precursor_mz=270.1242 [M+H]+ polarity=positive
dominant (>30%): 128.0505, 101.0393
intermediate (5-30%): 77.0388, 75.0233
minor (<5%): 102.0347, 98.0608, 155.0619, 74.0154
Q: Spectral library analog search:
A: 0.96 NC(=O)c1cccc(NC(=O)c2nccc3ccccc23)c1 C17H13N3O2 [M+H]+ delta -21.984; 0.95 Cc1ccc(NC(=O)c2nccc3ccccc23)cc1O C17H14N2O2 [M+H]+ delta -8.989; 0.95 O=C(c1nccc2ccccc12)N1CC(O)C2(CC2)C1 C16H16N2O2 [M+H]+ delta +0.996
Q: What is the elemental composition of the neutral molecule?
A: C15H15N3O2
Q: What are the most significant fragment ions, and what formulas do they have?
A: 128.0505 C9H6N+; 77.0388 C6H5+
Q: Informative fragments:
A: 77.0388 = phenyl
Q: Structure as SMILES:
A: CN1CCC(NC(=O)c2nccc3ccccc23)C1=O
Q: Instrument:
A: Bruker timsTOF Pro 2
Q: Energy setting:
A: 60 eV
Q: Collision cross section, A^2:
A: 159.3
